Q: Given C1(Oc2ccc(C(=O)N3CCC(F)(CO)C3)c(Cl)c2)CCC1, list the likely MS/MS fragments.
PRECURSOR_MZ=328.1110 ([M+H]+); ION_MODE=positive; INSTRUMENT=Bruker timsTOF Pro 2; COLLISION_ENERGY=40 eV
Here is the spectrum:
82.067: 2 "C5H8N+"; 100.076: 7 "C5H10NO+"; 120.082: 4 "C5H11FNO+"; 146.062: 2 "C6H9FNO2+"; 154.990: 100; 209.037: 6 "C11H10ClO2+"; 254.059: 4 "C12H13ClNO3+"; 274.065: 13 "C12H14ClFNO3+"
Ion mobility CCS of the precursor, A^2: 178.2
